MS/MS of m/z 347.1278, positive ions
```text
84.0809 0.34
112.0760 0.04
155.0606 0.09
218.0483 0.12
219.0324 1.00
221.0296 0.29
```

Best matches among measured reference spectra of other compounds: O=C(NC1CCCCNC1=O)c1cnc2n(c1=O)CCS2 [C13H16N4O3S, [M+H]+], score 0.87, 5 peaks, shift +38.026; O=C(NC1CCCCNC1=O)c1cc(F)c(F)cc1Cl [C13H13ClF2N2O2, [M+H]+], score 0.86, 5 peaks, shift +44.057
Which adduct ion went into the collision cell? [M+H]+
What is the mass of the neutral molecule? 346.1197
What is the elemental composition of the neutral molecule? C17H19ClN4O2
Double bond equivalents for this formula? 10
Identify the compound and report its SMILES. Cc1cn(-c2ccccc2Cl)nc1C(=O)NC1CCCCNC1=O
So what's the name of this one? 1-(2-chlorophenyl)-4-methyl-N-(2-oxoazepan-3-yl)-1H-pyrazole-3-carboxamide
Instrument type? Bruker timsTOF Pro 2
Which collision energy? 40 eV
CCS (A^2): 184.3
